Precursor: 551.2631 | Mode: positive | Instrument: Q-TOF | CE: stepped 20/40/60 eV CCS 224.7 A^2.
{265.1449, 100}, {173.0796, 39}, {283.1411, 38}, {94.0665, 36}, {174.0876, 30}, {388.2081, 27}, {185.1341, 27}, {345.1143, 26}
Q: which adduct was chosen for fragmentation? [2M+Na]+
Neutral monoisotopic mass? 264.1375
Give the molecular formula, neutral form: C16H16N4
Unsaturation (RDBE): 11
Substructure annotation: nitrile; benzene ring; pyrrolidine
Enter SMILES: Cc1ccccc1C1CCCN1c1cnc(C#N)cn1
Known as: 5-[2-(2-methylphenyl)pyrrolidin-1-yl]pyrazine-2-carbonitrile
